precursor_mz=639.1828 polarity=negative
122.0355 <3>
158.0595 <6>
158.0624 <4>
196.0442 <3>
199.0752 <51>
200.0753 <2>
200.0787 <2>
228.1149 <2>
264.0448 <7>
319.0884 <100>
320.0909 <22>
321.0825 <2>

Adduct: [2M-H]-. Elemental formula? C14H16N4O3S. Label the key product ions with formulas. 264.0448 C11H10N3O3S-. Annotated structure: Cc1c[nH]nc1NC(=O)c1cccc(S(=O)(=O)NC2CC2)c1. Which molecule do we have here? 3-(cyclopropylsulfamoyl)-N-(4-methyl-1H-pyrazol-3-yl)benzamide. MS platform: Bruker timsTOF Pro 2. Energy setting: stepped 20/40/60 eV. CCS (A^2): 233.6.
